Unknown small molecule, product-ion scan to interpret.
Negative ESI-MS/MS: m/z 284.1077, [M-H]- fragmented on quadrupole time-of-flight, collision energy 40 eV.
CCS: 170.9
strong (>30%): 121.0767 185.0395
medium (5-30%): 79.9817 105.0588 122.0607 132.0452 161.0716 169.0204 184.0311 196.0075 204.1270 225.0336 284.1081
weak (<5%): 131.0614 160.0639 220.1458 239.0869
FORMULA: C12H19N3O3S
SMILES: C(C)(C)C(N)C(=O)Nc1cc(C)cc(S(N)(=O)=O)c1
